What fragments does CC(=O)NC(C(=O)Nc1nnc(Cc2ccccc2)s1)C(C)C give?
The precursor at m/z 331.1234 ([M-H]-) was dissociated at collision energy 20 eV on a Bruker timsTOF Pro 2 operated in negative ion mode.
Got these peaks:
```
331.124,100 (C16H19N4O2S-)
190.044,73 (C9H8N3S-)
289.113,31 (C14H17N4OS-)
197.104,5
172.055,3
182.093,2
```
CCS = 188.0
